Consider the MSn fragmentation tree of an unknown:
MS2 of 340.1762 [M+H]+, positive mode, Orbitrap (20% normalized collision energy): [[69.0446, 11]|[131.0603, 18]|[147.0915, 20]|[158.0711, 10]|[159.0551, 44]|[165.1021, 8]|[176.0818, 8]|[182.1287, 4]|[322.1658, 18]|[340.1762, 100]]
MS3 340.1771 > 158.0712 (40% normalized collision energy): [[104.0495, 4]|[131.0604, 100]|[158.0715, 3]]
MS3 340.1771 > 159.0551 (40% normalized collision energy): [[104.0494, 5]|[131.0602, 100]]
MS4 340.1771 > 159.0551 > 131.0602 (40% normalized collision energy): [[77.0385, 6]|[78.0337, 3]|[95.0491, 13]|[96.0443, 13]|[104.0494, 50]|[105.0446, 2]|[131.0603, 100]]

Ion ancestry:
C18H22N5O2+ -(C9H14N2O2)-> C9H8N3+
C18H22N5O2+ -(C9H15N3O)-> C9H7N2O+ -(CO)-> C8H7N2+
Formula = C18H21N5O2
Smiles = O=C(Cc1c[nH]c2cccnc12)NC1CC(Cn2cccn2)CC1O
